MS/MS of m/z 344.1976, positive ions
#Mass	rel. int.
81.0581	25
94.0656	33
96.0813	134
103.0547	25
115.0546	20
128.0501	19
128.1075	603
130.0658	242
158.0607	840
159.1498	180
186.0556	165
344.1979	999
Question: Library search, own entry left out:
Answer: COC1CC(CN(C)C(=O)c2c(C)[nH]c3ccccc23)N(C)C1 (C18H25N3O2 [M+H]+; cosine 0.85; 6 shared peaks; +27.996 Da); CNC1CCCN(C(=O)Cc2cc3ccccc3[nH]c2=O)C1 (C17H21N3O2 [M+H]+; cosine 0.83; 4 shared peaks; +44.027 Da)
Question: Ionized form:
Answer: [M+H]+
Question: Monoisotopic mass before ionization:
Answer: 343.1896
Question: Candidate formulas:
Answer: C11H27ClFN7O2 (+1.3 ppm), C19H25N3O3 (+2.1 ppm), C17H27F2N3S (+2.8 ppm), C10H30N7O2PS (-4.7 ppm), C17H24F3N3O (+9.3 ppm); 40 CHNOPSFCl formulas within 10 ppm
Question: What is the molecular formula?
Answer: C19H25N3O3
Question: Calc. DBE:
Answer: 9
Question: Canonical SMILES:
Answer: COC1CC(CN(C)C(=O)Cc2cc3ccccc3[nH]c2=O)N(C)C1
Question: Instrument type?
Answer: Bruker timsTOF Pro 2
Question: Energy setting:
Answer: 20/40/60 eV combined
Question: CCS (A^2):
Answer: 179.4
